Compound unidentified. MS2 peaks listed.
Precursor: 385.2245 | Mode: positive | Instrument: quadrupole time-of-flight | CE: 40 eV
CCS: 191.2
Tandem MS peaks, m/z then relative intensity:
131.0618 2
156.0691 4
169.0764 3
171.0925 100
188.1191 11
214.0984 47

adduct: [M+H]+
neutral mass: 384.2161
precursor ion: C21H29N4O3+
fragments: 214.0984 C12H12N3O+, 188.1191 C11H14N3+, 171.0925 C11H11N2+, 169.0764 C11H9N2+, 156.0691 C10H8N2+
formula: C21H28N4O3
rdbe: 10
groups: carboxylic acid; urea; benzene ring; imidazole
smiles: n1(C2CC2)c(CNC(=O)NC(C)C2CC(C(=O)O)C2(C)C)nc2ccccc21
